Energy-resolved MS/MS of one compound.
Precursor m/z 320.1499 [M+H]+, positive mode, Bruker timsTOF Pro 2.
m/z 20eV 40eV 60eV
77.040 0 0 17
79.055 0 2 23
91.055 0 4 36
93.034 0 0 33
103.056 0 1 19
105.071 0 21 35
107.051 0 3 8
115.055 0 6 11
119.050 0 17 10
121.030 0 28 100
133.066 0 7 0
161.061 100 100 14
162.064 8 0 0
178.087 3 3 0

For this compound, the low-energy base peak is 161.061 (C10H9O2+) and the high-energy base peak is 121.030 (C7H5O2+).
FRAGMENTS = 161.061 C10H9O2+; 121.030 C7H5O2+; 119.050 C8H7O+; 115.055 C9H7+; 105.071 C8H9+; 103.056 C8H7+; 93.034 C6H5O+; 91.055 C7H7+
FORMULA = C17H21NO5
SMILES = O=C(O)CC1(NC(=O)c2ccc(OCC=C)cc2)CCOCC1
NAME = 2-{4-[4-(prop-2-en-1-yloxy)benzamido]oxan-4-yl}acetic acid
